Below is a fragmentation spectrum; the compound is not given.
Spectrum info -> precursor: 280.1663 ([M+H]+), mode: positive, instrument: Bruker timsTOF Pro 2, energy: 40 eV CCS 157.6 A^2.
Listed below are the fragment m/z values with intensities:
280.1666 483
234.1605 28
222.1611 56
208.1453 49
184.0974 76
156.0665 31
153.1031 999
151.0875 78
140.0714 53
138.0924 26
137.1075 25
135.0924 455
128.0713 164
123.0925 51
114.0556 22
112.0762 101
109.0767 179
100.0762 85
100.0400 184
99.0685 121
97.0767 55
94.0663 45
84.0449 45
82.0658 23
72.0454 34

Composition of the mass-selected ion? C14H22N3O3+. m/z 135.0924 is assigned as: C8H11N2+. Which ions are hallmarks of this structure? 100.0762 = methylene-morpholinium. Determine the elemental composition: C14H21N3O3. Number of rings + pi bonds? 6. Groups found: lactone, tertiary amine, morpholine, pyrazole. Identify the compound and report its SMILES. Cc1cc(C)n(CC2CN(C3CCOC3=O)CCO2)n1.
